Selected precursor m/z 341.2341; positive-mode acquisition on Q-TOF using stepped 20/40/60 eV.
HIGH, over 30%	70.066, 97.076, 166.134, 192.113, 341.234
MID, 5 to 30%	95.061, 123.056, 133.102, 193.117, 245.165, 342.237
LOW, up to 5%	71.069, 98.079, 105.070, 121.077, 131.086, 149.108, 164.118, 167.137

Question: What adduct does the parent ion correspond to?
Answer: [M+H]+
Question: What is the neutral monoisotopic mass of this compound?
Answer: 340.2263
Question: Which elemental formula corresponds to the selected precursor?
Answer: C20H29N4O+
Question: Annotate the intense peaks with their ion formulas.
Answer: 245.165 C15H21N2O+; 192.113 C10H14N3O+; 166.134 C9H16N3+; 133.102 C10H13+; 123.056 C6H7N2O+; 97.076 C5H9N2+; 95.061 C5H7N2+; 70.066 C4H8N+
Question: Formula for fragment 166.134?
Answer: C9H16N3+
Question: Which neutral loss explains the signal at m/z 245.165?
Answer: C5H8N2
Question: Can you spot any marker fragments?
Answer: 70.066 = pyrrolinium (proline/pyrrolidine immonium)
Question: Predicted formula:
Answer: C20H28N4O
Question: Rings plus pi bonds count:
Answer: 9
Question: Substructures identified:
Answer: urea, benzene ring, pyrrolidine, pyrazole
Question: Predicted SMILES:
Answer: Cc1cccc(C)c1CCNC(=O)N1CCCC1Cc1ccnn1C
